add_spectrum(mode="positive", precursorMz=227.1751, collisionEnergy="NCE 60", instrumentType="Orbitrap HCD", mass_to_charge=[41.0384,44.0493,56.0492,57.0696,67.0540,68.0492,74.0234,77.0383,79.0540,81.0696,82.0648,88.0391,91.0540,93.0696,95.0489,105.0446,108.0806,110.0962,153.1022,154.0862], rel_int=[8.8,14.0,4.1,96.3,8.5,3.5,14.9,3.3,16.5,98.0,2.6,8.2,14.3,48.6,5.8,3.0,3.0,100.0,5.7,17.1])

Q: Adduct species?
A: [M+H]+
Q: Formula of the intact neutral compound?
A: C12H22N2O2
Q: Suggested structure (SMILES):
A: C(C)(C)(C)OC(=O)N1CC2CC(N)CC2C1
